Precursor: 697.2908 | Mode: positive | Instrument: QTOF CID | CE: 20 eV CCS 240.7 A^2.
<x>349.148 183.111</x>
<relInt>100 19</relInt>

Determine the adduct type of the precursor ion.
[2M+H]+
Determine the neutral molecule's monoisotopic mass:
348.1409
Elemental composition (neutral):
C14H19F3N4O3
Main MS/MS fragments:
349.148 C14H20F3N4O3+
